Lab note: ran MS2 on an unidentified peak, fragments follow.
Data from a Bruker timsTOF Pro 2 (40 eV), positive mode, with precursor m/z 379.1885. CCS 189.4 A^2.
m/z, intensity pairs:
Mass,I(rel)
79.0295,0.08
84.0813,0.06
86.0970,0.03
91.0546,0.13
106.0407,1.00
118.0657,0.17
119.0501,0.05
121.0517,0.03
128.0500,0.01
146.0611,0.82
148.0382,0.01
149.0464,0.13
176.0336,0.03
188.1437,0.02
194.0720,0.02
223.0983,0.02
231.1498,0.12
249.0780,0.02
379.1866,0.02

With [M+H]+ as the ion type, we get M = 379.1885 - 1.0073 = 378.1812.
80 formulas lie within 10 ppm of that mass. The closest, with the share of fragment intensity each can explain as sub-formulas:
C17H23FN6O3 -0.9 ppm, 99%
C20H22N6O2 +2.1 ppm, 100%
C18H27N4O3P -2.3 ppm, 99%
C20H30N2OS2 +3.4 ppm, 99%
C15H23ClN10 +4.4 ppm, 99%
Going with C20H22N6O2 here - most fragments fit it, +2.1 ppm off, RDBE 13.
Interpreting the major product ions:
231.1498 C14H19N2O+, loss of C6H4N4O
176.0336 C7H4N4O2+, loss of C13H19N2
149.0464 C6H5N4O+, loss of C14H18N2O
146.0611 C9H8NO+, loss of C11H15N5O
119.0501 C8H7O+, loss of C12H16N6O
118.0657 C8H8N+, loss of C12H15N5O2
91.0546 C7H7+, loss of C13H16N6O2; benzyl/tropylium
84.0813 C5H10N+, loss of C15H13N5O2; tetrahydropyridinium (piperidine type)
79.0295 C4H3N2+, loss of C16H20N4O2
Explained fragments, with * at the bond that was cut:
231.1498 *C(=O)NCc1ccc(CN2CCCCC2)cc1
176.0336 *C(=O)c1nc(-c2cnccn2)no1
149.0464 *c1nc(-c2cnccn2)no1
146.0611 *Cc1ccc(CNC(*)=O)cc1
ID: c1cc(CN2CCCCC2)ccc1CNC(=O)c1nc(-c2cnccn2)no1  FORMULA: C20H22N6O2
